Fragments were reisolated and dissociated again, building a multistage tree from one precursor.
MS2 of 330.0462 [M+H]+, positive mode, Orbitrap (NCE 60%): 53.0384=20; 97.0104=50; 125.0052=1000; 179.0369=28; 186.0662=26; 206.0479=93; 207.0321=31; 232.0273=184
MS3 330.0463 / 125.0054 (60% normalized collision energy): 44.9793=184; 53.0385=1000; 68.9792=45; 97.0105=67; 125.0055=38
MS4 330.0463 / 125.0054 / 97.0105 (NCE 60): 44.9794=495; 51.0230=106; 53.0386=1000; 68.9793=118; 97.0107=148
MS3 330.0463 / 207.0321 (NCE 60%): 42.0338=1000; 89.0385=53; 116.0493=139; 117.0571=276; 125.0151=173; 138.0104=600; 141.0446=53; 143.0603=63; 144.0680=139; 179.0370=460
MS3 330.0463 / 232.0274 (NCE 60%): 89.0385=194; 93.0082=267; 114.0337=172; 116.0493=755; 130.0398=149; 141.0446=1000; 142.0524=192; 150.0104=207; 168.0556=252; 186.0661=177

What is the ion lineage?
C16H13ClN3OS+, minus C10H8ClN3 gives C6H5OS+, minus CO gives C5H5S+
C16H13ClN3OS+, minus C5H6S gives C11H7ClN3O+
Question: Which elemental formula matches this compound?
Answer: C16H12ClN3OS
Question: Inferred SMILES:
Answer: Cc1ccsc1C(=O)Nc1cnc(-c2ccc(Cl)cc2)nc1
